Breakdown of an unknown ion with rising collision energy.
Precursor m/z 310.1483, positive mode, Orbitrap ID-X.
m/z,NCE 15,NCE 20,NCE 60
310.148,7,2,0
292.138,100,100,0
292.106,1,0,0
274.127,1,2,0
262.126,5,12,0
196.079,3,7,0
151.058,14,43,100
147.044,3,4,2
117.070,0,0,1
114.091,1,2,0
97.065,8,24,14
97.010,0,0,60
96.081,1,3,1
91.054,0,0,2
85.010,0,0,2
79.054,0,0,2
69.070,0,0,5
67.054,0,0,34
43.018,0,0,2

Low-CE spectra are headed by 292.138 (C16H22NO2S+); high-CE spectra are headed by 151.058 (C9H11S+).
How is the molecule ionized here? [M+H]+
Formula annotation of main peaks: 292.138 C16H22NO2S+, 262.126 C15H20NOS+, 151.058 C9H11S+, 97.065 C6H9O+, 97.010 C5H5S+, 67.054 C5H7+
Formula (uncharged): C16H23NO3S
In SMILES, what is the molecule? OC1(CNC(=O)C2(c3cccs3)CCCC2)CCOCC1
